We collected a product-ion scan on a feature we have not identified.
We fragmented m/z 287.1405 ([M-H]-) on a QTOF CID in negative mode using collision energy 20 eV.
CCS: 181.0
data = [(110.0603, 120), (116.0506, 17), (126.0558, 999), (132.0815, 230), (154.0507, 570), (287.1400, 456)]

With [M-H]- as the ion type, we get M = 287.1405 + 1.0073 = 288.1478.
For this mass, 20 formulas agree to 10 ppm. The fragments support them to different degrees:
C9H20N8OS -1.0 ppm, 100%
C16H20N2O3 +1.3 ppm, 100%
C10H21N6O2P +4.9 ppm, 100%
Fragment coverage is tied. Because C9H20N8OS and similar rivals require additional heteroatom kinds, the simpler C16H20N2O3 is chosen (+1.3 ppm; RDBE 8).
Sub-formulas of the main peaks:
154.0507 C7H8NO3-, loss of C9H11N
132.0815 C9H10N-, loss of C7H9NO3
126.0558 C6H8NO2-, loss of C10H11NO
110.0603 C6H8NO-, loss of C10H11NO2
Possible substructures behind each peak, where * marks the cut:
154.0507 *C(=O)CN1CCCC1C(=O)O
132.0815 *N1c2ccccc2CC1C
126.0558 *CN1CCCC1C(=O)O
Everything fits 1-[2-(2-methyl-2,3-dihydro-1H-indol-1-yl)-2-oxoethyl]pyrrolidine-2-carboxylic acid, C16H20N2O3, SMILES CC1Cc2ccccc2N1C(=O)CN1CCCC1C(=O)O.
